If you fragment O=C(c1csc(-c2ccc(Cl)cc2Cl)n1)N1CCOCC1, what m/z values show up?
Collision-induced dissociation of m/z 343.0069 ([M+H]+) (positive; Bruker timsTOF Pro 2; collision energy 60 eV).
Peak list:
156.9615/66
170.9657/113
176.9331/65
183.9721/999
188.9338/59
192.9751/260
195.9718/155
200.9324/67
227.9440/409
255.9401/123
